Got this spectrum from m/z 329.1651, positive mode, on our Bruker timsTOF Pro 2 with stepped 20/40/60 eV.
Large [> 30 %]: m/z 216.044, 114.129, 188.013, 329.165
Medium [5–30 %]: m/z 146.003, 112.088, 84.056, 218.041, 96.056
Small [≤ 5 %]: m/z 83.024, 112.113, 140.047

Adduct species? [M+H]+
Give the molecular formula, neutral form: C14H24N4O3S
Q: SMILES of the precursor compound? CCn1c(C)nnc1S(=O)(=O)CC(=O)N1C(C)CCCC1C
Any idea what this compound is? 1-(2,6-dimethylpiperidin-1-yl)-2-[(4-ethyl-5-methyl-4H-1,2,4-triazol-3-yl)sulfonyl]ethan-1-one
